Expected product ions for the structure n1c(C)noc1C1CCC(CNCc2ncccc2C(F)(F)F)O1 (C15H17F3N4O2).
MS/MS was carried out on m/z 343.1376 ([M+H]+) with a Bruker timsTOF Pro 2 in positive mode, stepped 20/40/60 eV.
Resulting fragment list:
80.0495   9; 111.0554   8; 148.0371   17; 160.0374   14; 167.0820   10; 177.0637   8; 259.1055   9; 343.1380   100
CCS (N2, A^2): 170.8
